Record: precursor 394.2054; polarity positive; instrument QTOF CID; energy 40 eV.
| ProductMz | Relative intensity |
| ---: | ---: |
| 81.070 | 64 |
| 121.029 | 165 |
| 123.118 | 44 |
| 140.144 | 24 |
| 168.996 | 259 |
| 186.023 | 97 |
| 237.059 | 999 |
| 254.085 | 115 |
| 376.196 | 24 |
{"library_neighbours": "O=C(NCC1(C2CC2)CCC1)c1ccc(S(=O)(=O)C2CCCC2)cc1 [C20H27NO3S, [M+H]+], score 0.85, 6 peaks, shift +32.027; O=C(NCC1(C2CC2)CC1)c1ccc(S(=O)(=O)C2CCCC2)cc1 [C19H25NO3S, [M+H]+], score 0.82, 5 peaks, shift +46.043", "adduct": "[M+H]+", "formula": "C21H31NO4S", "fragments": "254.085 C12H16NO3S+, 237.059 C12H13O3S+, 168.996 C7H5O3S+", "rdbe": "7", "smiles": "O=C(NCC1(CCO)CCCCC1)c1ccc(S(=O)(=O)C2CCCC2)cc1"}
